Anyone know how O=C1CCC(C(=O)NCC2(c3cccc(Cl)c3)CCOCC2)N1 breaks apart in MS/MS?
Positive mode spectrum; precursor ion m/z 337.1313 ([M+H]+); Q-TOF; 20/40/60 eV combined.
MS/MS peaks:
mz;rel. int.
84.045;78
125.016;49
127.055;7
128.063;11
129.068;12
130.079;6
139.032;8
141.068;10
149.016;5
156.094;9
163.031;28
165.047;10
191.063;23
209.074;8
226.100;36
337.132;100
Collision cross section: 175.3
